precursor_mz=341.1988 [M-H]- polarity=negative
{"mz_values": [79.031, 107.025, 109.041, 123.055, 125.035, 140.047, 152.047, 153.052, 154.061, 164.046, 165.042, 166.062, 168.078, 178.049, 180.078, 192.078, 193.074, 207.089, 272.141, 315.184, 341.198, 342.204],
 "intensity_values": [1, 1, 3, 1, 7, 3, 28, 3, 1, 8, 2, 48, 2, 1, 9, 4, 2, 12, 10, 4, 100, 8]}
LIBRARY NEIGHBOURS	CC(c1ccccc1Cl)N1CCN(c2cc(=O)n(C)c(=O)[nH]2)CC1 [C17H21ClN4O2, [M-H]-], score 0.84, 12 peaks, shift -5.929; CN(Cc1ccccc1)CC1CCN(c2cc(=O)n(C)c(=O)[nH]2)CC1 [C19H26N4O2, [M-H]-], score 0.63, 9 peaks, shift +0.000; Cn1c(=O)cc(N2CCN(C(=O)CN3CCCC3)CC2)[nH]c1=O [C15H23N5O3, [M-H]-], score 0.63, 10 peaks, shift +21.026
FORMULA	C19H26N4O2
FRAGMENTS	207.089 C9H11N4O2-; 180.078 C8H10N3O2-; 166.062 C7H8N3O2-; 164.046 C7H6N3O2-; 152.047 C6H6N3O2-
SMILES	CC(C)c1ccc(CN2CCN(c3cc(=O)n(C)c(=O)[nH]3)CC2)cc1
INSTRUMENT	Bruker timsTOF Pro 2
COLLISION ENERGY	40 eV
CCS	201.7
